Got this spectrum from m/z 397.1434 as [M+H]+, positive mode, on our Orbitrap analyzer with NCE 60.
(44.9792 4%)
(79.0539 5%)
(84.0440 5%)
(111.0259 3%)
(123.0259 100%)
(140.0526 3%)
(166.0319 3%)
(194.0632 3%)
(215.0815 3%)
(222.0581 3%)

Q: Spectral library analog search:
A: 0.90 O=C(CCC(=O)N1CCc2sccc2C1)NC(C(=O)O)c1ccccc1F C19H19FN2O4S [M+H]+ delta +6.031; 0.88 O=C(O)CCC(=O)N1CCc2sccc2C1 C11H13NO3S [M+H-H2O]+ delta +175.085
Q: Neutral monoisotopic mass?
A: 396.1368
Q: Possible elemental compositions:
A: C19H20N6O2S (-1.8 ppm), C23H21FO5 (-3.0 ppm), C15H28ClF3O4S (+3.1 ppm), C14H23F2N4O5P (-3.3 ppm), C17H19F3N6S (+4.4 ppm); 83 CHNOPSFCl formulas within 5 ppm
Q: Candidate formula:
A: C19H20N6O2S
Q: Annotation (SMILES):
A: c1ccc(NC(=O)CCC(=O)N2CCc3sccc3C2)cc1-c1nnnn1C
